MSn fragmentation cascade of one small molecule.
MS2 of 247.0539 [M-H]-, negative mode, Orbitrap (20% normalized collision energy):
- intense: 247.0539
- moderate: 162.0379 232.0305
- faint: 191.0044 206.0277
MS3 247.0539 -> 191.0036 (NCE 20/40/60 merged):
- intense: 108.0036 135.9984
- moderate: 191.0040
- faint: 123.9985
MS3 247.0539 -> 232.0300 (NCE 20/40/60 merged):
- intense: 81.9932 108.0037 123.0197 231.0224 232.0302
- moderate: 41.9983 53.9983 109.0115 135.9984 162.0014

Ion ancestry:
C12H11N2O2S- -(CH3)-> C11H8N2O2S-
What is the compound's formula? C12H12N2O2S
Resolved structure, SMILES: CSc1ccc(C(=O)c2[nH]c(=O)[nH]c2C)cc1
Any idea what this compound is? Enoximone
